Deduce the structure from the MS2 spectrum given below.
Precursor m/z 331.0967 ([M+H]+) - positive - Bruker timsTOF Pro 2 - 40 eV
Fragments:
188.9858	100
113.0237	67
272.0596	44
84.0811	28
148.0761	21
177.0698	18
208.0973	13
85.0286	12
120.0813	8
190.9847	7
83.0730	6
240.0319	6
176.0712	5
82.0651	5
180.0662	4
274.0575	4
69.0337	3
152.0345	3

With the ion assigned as [M+H]+, the free molecule has mass 331.0967 - 1.0073 = 330.0894.
Mass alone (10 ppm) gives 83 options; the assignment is C13H18N2O6S, error +2.6 ppm, RDBE 6.
Diagnostic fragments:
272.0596 C11H14NO5S+, loss of C2H5NO
188.9858 C6H5O5S+, loss of C7H14N2O
177.0698 C6H13N2O2S+, loss of C7H6O4
113.0237 C5H5O3+, loss of C8H14N2O3S
85.0286 C4H5O2+, loss of C9H14N2O4S
84.0811 C5H10N+, loss of C8H9NO6S; tetrahydropyridinium (piperidine type)
83.0730 C5H9N+, loss of C8H10NO6S
Here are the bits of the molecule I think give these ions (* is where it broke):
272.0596 *C1CCCCN1S(=O)(=O)c1ccc(C(=O)OC)o1
188.9858 *S(=O)(=O)c1ccc(C(=O)OC)o1
113.0237 *OC(=O)c1ccc(*)o1
84.0811 *C1CCCCN1*
Everything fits methyl 5-{[2-(methylcarbamoyl)piperidin-1-yl]sulfonyl}furan-2-carboxylate, C13H18N2O6S, SMILES O=C(NC)C1CCCCN1S(=O)(=O)c1ccc(C(=O)OC)o1.
The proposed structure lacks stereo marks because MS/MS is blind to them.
